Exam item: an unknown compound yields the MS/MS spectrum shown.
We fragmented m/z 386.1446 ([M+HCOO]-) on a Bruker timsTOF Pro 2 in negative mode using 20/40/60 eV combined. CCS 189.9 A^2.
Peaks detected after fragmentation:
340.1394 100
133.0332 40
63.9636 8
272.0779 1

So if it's [M+HCOO]-, the molecule itself is 386.1446 - 44.9982 = 341.1464 Da.
Accurate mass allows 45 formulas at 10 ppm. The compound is C17H24FNO3S (+0.9 ppm, 6 rings plus double bonds).
Main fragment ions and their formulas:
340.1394 C17H23FNO3S-, loss of formic acid from the adduct (CH2O2)
133.0332 C5H9O2S-, loss of C13H16FNO3
63.9636 O2S-, loss of C18H25FNO3
Taken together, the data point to CC(C)(NC(=O)CCS(=O)(=O)C1CCCC1)c1cccc(F)c1 (C17H24FNO3S).
Caveat: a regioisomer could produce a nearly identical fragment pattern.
